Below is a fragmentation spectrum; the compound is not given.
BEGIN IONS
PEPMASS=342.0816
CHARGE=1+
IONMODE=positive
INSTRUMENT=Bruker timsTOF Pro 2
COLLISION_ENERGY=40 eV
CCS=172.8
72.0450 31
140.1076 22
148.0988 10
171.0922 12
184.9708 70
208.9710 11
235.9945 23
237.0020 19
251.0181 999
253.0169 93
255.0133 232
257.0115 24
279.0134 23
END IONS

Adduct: [M+H]+
Formula: C14H20BrN3O2
Name: 2-[1-(5-bromopyridin-3-yl)-3-hydroxypiperidin-3-yl]-N,N-dimethylacetamide
Smiles: CN(C)C(=O)CC1(O)CCCN(c2cncc(Br)c2)C1
